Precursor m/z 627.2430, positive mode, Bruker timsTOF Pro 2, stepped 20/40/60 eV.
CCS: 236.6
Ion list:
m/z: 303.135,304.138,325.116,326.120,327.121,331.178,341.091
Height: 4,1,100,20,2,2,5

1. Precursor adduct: [2M+Na]+
2. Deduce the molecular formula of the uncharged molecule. C16H18N2O4
3. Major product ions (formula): 325.116 C16H18N2NaO4+
